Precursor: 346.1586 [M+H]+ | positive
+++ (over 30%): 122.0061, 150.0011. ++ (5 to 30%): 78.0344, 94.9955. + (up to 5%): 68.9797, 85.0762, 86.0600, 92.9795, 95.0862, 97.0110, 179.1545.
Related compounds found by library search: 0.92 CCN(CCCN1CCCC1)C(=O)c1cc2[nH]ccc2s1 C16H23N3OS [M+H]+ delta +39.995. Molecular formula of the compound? C18H23N3O2S. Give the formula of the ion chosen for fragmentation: C18H24N3O2S+. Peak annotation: 150.0011 C7H4NOS+; 122.0061 C6H4NS+; 78.0344 C5H4N+. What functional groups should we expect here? amide; piperazine; thiophene. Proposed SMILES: CC(=O)N1CCN(C(=O)c2cc3[nH]ccc3s2)CC12CCCCC2. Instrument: Bruker timsTOF Pro 2. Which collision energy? 60 eV. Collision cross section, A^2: 182.2.
